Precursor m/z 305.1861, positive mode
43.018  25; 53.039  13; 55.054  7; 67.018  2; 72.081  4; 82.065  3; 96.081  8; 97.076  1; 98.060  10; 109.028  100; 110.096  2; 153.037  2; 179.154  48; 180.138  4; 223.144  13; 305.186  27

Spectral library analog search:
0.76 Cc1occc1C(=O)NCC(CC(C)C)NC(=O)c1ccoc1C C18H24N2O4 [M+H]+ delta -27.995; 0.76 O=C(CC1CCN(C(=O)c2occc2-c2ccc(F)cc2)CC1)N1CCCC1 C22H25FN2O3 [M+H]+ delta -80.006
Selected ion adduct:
[M+H]+
Neutral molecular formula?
C17H24N2O3
Assign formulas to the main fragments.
179.154 C11H19N2+; 109.028 C6H5O2+; 43.018 C2H3O+
Molecular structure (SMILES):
Cc1occc1C(=O)N1CCC(CC(=O)N2CCCC2)CC1
Which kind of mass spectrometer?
Orbitrap ID-X, MSn scans merged into one pseudo-MS2
Which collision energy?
merged NCE 20/30/40/60
